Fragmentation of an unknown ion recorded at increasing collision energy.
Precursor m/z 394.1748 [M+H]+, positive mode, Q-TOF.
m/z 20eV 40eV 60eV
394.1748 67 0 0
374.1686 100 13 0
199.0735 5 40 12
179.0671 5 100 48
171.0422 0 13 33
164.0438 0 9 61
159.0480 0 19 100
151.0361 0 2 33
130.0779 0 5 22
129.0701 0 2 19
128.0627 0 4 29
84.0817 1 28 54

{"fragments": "374.1686 C20H22F2N3O2+; 199.0735 C11H10F3+; 179.0671 C11H9F2+; 171.0422 C9H6F3+; 129.0701 C10H9+; 84.0817 C5H10N+", "formula": "C20H22F3N3O2", "smiles": "CC(=O)N1CCC(C)(c2nc(C3(c4cccc(C(F)(F)F)c4)CCC3)no2)C1"}
